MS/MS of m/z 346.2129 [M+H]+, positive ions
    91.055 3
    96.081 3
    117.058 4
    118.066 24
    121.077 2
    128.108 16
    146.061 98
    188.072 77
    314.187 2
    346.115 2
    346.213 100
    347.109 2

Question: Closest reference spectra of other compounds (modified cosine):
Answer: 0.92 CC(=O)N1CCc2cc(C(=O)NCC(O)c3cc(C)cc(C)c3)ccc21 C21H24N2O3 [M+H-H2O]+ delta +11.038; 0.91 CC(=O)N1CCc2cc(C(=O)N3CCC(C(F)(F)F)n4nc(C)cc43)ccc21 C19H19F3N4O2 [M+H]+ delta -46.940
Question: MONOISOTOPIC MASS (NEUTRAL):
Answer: 345.2052
Question: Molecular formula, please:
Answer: C19H27N3O3
Question: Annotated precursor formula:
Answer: C19H28N3O3+
Question: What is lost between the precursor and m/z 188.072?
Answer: C8H18N2O
Question: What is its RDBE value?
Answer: 8
Question: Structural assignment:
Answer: C(C1CC(OC)CN1C)N(C)C(=O)c1ccc2c(c1)CCN2C(C)=O
Question: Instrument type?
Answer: Bruker timsTOF Pro 2
Question: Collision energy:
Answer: 20/40/60 eV combined
Question: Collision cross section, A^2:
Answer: 187.4
